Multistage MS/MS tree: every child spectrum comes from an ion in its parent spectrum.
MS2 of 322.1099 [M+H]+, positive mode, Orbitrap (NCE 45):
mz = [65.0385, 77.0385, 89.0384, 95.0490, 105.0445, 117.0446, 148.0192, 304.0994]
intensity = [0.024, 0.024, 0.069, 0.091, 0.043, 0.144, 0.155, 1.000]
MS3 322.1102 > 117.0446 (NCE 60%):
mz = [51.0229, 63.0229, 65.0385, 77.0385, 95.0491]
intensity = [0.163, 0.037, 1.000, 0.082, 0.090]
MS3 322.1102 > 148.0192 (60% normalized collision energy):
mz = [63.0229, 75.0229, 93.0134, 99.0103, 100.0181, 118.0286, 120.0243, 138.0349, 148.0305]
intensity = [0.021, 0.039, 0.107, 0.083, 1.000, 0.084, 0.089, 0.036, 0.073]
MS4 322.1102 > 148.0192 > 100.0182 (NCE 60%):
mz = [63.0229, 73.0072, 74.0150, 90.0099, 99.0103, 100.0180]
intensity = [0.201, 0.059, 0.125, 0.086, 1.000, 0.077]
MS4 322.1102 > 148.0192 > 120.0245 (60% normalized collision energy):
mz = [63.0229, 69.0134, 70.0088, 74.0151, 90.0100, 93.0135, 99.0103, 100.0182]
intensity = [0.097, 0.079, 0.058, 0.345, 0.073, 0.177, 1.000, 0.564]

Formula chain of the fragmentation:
C17H13FN5O+ -(C10H8FN3O)-> C7H5N2+
C17H13FN5O+ -(C9H10N4)-> C8H3FNO+ -(CHFO)-> C7H2N+
C17H13FN5O+ -(C9H10N4)-> C8H3FNO+ -(CO)-> C7H3FN+
formula	C17H12FN5O
smiles	Cc1nc(NC(=O)c2ccc(C#N)cc2F)nn1-c1ccccc1
